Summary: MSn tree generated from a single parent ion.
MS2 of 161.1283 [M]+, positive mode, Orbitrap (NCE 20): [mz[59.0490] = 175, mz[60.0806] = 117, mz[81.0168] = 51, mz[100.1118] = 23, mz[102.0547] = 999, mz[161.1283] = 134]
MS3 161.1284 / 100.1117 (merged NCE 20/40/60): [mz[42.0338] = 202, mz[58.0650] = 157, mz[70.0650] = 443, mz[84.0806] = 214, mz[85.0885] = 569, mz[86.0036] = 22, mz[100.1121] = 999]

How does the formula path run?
C7H17N2O2+, minus CH3NO2 gives C6H14N+
1. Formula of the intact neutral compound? C7H17N2O2+
2. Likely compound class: Organonitrogen compounds / Quaternary ammonium salts
3. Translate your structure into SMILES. CC(C[N+](C)(C)C)OC(N)=O
4. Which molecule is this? bethanechol
